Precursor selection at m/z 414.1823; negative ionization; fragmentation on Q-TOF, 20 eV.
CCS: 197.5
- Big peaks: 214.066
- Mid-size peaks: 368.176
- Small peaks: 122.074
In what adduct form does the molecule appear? [M+HCOO]-. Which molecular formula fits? C16H27N5O3S. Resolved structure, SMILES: CCN(CCNC(=O)N1CCS(=O)(=O)CC1c1cnn(C)c1)C1CC1.
